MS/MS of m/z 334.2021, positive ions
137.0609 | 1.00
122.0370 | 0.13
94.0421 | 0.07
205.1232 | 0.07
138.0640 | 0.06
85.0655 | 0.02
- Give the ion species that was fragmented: [M+H]+
- Monoisotopic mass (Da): 333.1940
- Elemental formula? C19H27NO4
- Peak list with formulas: 205.1232 C13H17O2+; 137.0609 C8H9O2+; 122.0370 C7H6O2+; 94.0421 C6H6O+
- Which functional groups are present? amide; methoxy; benzene ring
- Give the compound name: N-{[4-(cyclopentyloxy)-3-methoxyphenyl]methyl}oxane-2-carboxamide
- Candidate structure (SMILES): COc1cc(CNC(=O)C2CCCCO2)ccc1OC1CCCC1
- Which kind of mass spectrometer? Bruker timsTOF Pro 2
- CE: 20/40/60 eV combined
- CCS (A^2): 188.5
